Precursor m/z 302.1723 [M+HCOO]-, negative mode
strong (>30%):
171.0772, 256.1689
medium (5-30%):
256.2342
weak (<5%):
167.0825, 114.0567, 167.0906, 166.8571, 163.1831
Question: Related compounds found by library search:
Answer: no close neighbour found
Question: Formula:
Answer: C12H23N3O3
Question: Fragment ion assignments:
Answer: 256.1689 C12H22N3O3-; 171.0772 C7H11N2O3-; 167.0825 C8H11N2O2-; 114.0567 C5H8NO2-
Question: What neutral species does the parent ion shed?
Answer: CH2O2 (formic acid from the adduct) to 256.1689
Question: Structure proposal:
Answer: C(O)C(CC)NC(=O)NCC(=O)N1CCCCC1
Question: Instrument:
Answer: Bruker timsTOF Pro 2
Question: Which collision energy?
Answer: stepped 20/40/60 eV
Question: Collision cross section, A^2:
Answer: 170.1
